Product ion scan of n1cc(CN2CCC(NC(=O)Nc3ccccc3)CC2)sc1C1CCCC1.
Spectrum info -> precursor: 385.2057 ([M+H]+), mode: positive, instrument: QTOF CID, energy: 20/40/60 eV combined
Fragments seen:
385.207 (100) [C21H29N4OS+] 166.069 (98) [C9H12NS+] 98.007 (47) [C4H4NS+] 292.149 (29) [C15H22N3OS+] 266.170 (17) [C14H24N3S+] 149.043 (9) [C9H9S+] 124.023 (9) [C6H6NS+] 100.023 (7) [C4H6NS+] 259.127 (7) 133.089 (5) 132.082 (5) 79.056 (5) [C6H7+] 88.023 (5) 220.145 (5) [C12H18N3O+] 77.040 (3) [C6H5+] 105.071 (3) 154.069 (2) [C8H12NS+]
Ion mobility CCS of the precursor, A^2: 202.8
